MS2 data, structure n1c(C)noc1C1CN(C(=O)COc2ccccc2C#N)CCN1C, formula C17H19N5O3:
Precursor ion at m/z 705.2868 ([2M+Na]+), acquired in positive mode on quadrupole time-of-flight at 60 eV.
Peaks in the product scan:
strong (>30%): 280.108
medium (5-30%): 97.076 258.123
weak (<5%): 139.089 280.140
